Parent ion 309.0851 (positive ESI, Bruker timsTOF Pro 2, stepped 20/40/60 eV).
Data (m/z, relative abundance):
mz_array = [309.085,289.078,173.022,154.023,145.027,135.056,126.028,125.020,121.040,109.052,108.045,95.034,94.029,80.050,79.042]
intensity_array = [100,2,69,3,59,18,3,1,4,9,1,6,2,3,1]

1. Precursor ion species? [M+H]+
2. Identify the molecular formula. C15H11F3N2O2
3. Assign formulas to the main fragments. 173.022 C8H4F3O+, 145.027 C7H4F3+, 121.040 C6H5N2O+, 109.052 C6H7NO+
4. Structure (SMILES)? O=C(c1ccc(C(F)(F)F)cc1)N1CCOc2ccncc21
